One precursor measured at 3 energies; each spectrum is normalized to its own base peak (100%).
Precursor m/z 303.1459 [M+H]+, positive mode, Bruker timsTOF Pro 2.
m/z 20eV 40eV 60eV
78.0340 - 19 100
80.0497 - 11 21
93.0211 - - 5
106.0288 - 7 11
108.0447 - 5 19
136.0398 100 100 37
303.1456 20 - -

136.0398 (C7H6NO2+) rules the low-energy spectrum, and 78.0340 (C5H4N+) rules the high-energy one.
Formula: C15H18N4O3
Smiles: COc1ncccc1C(=O)N1CCC(c2nc(C)no2)CC1
